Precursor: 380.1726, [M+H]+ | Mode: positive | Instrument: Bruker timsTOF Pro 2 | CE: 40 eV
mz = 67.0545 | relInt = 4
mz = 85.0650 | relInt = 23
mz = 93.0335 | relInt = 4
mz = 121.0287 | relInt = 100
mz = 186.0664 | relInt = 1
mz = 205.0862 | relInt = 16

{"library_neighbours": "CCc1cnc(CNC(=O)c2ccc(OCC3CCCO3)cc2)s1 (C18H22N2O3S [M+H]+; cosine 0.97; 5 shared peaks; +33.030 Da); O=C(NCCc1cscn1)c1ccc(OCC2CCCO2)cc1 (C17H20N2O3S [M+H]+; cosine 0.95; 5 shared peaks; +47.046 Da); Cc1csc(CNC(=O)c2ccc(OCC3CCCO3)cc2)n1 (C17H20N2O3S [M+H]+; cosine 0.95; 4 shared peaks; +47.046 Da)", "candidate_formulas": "C20H21N5O3 (+2.3 ppm), C11H28Cl2FN7O2 (-3.3 ppm), C20H24ClF2N3 (+7.0 ppm); 77 CHNOPSFCl formulas within 10 ppm", "formula": "C20H21N5O3", "fragments": "205.0862 C12H13O3+; 121.0287 C7H5O2+; 93.0335 C6H5O+; 85.0650 C5H9O+; 67.0545 C5H7+", "name": "N-[1-(6-methylpyridazin-3-yl)-1H-pyrazol-5-yl]-4-[(oxolan-2-yl)methoxy]benzamide", "smiles": "Cc1ccc(-n2nccc2NC(=O)c2ccc(OCC3CCCO3)cc2)nn1"}
